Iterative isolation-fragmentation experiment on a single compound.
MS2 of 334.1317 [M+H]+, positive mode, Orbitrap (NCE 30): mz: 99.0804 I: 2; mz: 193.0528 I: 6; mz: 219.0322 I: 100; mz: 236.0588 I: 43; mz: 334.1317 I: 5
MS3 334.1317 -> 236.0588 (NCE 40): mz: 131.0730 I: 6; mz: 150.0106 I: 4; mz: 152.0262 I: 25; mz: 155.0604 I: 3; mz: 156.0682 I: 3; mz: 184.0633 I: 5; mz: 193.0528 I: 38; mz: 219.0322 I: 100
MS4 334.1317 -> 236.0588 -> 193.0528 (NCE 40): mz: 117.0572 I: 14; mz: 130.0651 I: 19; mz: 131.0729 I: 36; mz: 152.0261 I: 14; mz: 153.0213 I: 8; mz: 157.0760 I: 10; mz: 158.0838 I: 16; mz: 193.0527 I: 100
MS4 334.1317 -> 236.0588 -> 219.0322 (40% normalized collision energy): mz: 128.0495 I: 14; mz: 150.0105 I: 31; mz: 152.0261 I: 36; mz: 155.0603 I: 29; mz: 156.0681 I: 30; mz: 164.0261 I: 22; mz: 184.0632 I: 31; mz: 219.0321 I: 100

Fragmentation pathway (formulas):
C17H21ClN3O2+ -(C6H10O)-> C11H11ClN3O+ -(CHNO)-> C10H10ClN2+
C17H21ClN3O2+ -(C6H10O)-> C11H11ClN3O+ -(H3N)-> C11H8ClN2O+
Which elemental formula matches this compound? C17H20ClN3O2
Proposed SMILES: c1(Cl)ccccc1-n1ncc(C(=O)NC2(C)CCOCC2)c1C
